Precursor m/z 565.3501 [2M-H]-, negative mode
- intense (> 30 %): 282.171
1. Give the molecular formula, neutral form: C15H25NO4
2. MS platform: Bruker timsTOF Pro 2
3. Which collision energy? 20 eV
4. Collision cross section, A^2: 246.1
